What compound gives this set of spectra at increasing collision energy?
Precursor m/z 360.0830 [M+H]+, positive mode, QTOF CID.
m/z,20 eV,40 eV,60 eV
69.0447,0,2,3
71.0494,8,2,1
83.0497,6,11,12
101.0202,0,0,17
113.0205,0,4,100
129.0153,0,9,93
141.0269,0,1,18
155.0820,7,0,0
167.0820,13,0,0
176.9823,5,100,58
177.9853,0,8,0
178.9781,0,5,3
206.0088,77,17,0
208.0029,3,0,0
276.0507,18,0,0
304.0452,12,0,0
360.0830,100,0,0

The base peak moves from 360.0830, C14H16F2N3O4S+, at the lowest energy to 113.0205, C6H3F2+, at the highest.
{"formula": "C14H15F2N3O4S", "smiles": "Cc1noc(C2OCCC2CNS(=O)(=O)c2ccc(F)cc2F)n1"}
